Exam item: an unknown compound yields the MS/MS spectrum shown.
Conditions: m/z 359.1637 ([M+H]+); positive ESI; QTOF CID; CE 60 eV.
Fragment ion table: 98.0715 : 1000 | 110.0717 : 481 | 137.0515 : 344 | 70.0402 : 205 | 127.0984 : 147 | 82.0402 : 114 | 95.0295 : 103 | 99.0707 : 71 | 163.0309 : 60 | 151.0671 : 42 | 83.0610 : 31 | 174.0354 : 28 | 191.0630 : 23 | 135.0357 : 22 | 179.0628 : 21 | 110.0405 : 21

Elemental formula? C17H19FN6O2. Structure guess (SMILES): n1c(-c2ccc(F)cc2)noc1CCCC(=O)NCc1nncn1CC.
